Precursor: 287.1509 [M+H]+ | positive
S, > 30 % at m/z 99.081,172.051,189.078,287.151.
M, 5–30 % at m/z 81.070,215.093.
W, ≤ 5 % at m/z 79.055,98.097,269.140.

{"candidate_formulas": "C15H18N4O2 (+2.3 ppm), C15H26OS2 (+3.9 ppm), C14H22O6 (+6.9 ppm); 23 CHNOPSFCl formulas within 10 ppm", "formula": "C15H18N4O2", "smiles": "CC(NC(=O)c1cnn(-c2ccccc2)n1)C1CCCO1", "instrument": "Bruker timsTOF Pro 2", "collision_energy": "20 eV", "ccs": "167.9"}
